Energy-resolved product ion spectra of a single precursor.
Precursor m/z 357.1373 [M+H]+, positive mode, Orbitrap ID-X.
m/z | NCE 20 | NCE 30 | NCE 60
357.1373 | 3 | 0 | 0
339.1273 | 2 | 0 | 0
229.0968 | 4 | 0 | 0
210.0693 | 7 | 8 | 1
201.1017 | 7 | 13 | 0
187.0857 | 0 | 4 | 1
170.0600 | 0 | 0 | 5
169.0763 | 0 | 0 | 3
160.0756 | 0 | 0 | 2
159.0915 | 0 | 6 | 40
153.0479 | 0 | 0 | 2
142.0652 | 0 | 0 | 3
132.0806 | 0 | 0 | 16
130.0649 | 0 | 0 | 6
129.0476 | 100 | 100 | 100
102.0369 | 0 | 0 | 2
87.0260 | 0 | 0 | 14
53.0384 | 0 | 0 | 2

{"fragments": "201.1017 C12H13N2O+; 159.0915 C10H11N2+; 132.0806 C9H10N+; 129.0476 C5H9N2S+", "formula": "C18H20N4O2S", "smiles": "N(C(=O)C(Cc1c[nH]c2ccccc12)NC(C)=O)c1nc(C)c(C)s1"}
